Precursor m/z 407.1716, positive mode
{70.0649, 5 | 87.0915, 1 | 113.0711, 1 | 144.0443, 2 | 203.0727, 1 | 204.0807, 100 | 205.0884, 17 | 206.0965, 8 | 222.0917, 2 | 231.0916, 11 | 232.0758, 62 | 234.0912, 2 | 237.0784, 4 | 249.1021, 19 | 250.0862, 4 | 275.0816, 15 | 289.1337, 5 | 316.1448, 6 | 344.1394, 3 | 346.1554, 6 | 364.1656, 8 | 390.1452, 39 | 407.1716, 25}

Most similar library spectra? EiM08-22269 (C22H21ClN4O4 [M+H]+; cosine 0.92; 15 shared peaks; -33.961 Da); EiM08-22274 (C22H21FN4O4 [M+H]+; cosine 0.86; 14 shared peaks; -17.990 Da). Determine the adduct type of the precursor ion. [M+H]+. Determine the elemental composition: C22H22N4O4. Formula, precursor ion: C22H23N4O4+. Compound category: Quinolines and derivatives / Phenylquinolines. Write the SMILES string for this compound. NC(=O)NCCCC(NC(=O)c1cc(-c2ccccc2)nc2ccccc12)C(=O)O. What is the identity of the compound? EiM08-12208. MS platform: Orbitrap ID-X. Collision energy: merged NCE 20/30/60.
